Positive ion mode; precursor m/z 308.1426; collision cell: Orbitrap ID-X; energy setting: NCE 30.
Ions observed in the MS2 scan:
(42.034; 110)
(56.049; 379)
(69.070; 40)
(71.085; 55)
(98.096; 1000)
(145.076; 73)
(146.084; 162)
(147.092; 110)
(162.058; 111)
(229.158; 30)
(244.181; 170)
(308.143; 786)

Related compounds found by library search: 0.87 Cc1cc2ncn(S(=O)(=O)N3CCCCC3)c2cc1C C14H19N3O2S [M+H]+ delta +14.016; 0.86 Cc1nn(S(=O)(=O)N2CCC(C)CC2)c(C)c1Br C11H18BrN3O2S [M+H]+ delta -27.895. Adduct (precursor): [M+H]+. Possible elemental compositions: C15H21N3O2S (-0.4 ppm), C13H15F2N7 (-1.2 ppm), C12H19F2N3O4 (+3.1 ppm), C8H18FN9OS (+4.6 ppm); 15 CHNOPSFCl formulas within 5 ppm. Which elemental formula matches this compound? C15H21N3O2S. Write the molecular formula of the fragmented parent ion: C15H22N3O2S+. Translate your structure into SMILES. Cc1cc2ncn(S(=O)(=O)N3CCC(C)CC3)c2cc1C.
